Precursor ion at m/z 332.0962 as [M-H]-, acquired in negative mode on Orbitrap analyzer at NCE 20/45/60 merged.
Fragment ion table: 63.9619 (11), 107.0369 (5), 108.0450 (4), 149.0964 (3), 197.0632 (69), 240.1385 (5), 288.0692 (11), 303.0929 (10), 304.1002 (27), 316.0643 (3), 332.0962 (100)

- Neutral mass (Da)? 333.1035
- What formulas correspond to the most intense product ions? 304.1002 C16H18NO3S-, 303.0929 C16H17NO3S-, 288.0692 C15H14NO3S-, 197.0632 C10H13O2S-, 108.0450 C6H6NO-, 107.0369 C6H5NO-, 63.9619 O2S-
- Give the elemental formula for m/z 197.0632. C10H13O2S-
- Provide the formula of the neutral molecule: C17H19NO4S
- Please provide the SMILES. O1COc2ccc(NS(=O)(=O)c3ccc(C(C)(C)C)cc3)cc21
